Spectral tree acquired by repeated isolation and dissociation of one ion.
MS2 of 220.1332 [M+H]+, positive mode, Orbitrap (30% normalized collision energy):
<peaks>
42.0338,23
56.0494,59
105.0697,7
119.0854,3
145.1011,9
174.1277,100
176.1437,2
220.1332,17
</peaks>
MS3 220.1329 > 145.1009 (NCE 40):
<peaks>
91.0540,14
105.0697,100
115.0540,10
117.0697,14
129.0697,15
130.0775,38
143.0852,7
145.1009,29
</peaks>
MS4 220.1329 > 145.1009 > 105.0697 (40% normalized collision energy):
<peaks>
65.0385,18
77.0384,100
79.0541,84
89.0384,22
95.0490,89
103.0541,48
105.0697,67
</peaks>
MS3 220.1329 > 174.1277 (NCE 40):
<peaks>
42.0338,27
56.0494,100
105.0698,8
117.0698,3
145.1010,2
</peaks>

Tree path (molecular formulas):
C13H18NO2+ -(C2H5NO2)-> C11H13+ -(C3H4)-> C8H9+
C13H18NO2+ -(CH2O2)-> C12H16N+
From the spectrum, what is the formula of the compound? C13H17NO2
Translate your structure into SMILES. Cc1cccc(C2(C(=O)O)CCNCC2)c1
Which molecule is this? 4-(3-methylphenyl)piperidine-4-carboxylic acid
